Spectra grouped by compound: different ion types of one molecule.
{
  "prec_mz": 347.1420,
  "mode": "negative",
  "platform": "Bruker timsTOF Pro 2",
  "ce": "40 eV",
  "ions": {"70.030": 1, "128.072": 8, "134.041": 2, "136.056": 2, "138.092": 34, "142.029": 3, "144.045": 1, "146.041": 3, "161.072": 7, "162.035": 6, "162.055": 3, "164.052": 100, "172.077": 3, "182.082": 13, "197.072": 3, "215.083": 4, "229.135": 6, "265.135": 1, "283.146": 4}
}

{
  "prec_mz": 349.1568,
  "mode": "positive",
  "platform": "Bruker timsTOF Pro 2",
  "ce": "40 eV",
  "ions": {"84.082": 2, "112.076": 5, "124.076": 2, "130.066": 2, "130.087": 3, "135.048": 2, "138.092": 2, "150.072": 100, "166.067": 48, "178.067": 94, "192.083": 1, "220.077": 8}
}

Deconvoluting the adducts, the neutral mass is 348.1493 from 347.1420 as [M-H]-, 348.1495 from 349.1568 as [M+H]+.
Q: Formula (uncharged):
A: C18H21FN2O4
Q: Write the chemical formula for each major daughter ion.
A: from the [M+H]+ precursor, 220.077 C12H11FNO2+, 178.067 C10H9FNO+, 166.067 C9H9FNO+, 150.072 C9H9FN+, 112.076 C6H10NO+
Q: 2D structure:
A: C1CC(C(=O)O)CN(C(=O)CCN2C(=O)CCc3cc(F)ccc32)C1
